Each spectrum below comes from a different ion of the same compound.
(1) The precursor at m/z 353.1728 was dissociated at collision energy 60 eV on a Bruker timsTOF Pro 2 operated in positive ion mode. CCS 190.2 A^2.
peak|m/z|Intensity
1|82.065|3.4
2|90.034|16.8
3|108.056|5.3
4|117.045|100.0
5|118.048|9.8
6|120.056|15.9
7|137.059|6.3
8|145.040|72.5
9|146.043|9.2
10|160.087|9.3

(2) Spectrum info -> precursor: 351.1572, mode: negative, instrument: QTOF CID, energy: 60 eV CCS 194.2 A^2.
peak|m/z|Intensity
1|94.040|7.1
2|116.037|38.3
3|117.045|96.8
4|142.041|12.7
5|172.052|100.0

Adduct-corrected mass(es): 352.1655 from 353.1728 as [M+H]+, 352.1645 from 351.1572 as [M-H]-.
formula: C18H20N6O2
fragments: from the [M-H]- precursor, 172.052 C9H6N3O-; 142.041 C8H4N3-; 117.045 C7H5N2-; 116.037 C7H4N2-; 94.040 C4H4N3-
name: N-{[(2R,4R)-4-methoxy-1-(pyrimidin-4-yl)pyrrolidin-2-yl]methyl}-1H-1,3-benzodiazole-5-carboxamide
smiles: COC1CC(CNC(=O)c2ccc3[nH]cnc3c2)N(c2ccncn2)C1
